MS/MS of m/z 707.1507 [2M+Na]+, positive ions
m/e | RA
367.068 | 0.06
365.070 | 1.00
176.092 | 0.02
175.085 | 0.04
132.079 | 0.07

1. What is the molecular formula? C15H19ClN2O3S
2. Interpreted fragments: 175.085 C8H12N2NaO+, 132.079 C7H11NNa+
3. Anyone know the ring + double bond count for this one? 7
4. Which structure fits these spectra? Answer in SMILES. NC(=O)C1C2CCCC2CN1S(=O)(=O)c1c(C)cccc1Cl
5. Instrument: Bruker timsTOF Pro 2
6. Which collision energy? 60 eV
7. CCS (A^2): 251.8
